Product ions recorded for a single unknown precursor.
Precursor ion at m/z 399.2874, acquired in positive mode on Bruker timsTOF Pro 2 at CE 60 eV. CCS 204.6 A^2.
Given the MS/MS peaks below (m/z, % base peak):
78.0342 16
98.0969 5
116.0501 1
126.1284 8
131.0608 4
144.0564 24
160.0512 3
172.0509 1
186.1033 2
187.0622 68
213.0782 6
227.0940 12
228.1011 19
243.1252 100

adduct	[M+H]+
fragments	243.1252 C13H15N4O+; 228.1011 C12H12N4O+; 187.0622 C9H7N4O+; 144.0564 C8H6N3+; 78.0342 C5H4N+
formula	C22H34N6O
rdbe	9
groups	tertiary amine; urea; pyridine; piperidine; pyrazole
name	3-[3-tert-butyl-1-(pyridin-2-yl)-1H-pyrazol-5-yl]-1-methyl-1-[2-(1-methylpiperidin-2-yl)ethyl]urea
smiles	CN(CCC1CCCCN1C)C(=O)Nc1cc(C(C)(C)C)nn1-c1ccccn1
